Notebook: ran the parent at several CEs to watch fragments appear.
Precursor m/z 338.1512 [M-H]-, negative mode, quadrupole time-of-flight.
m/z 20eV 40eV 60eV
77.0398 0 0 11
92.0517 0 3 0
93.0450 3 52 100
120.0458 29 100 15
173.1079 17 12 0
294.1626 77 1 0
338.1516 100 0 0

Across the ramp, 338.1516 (C19H20N3O3-) is the base peak at the low end and 93.0450 (C5H5N2-) at the high end.
Q: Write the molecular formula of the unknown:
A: C19H21N3O3
Q: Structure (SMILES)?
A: O=C(O)c1ccc(C(=O)NCC2CCN(c3ccncc3)CC2)cc1
